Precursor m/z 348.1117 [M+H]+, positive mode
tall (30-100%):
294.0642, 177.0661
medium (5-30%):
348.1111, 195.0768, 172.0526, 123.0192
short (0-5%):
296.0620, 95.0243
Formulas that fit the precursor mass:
C17H18ClN3O3 (+2.2 ppm), C23H13N3O (-4.1 ppm), C20H14FN3O2 (-7.4 ppm); 83 CHNOPSFCl formulas within 10 ppm
Molecular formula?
C17H18ClN3O3
Major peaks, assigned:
294.0642 C13H13ClN3O3+, 177.0661 C9H9N2O2+, 172.0526 C8H11ClNO+, 123.0192 C5H3N2O2+, 95.0243 C4H3N2O+
The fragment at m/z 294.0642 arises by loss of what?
C4H6
Which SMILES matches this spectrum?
COc1ccc(Cl)cc1N(C)C(=O)c1cnc(OCC2CC2)cn1
Instrument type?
Bruker timsTOF Pro 2
Energy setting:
20 eV
Collision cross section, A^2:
182.2
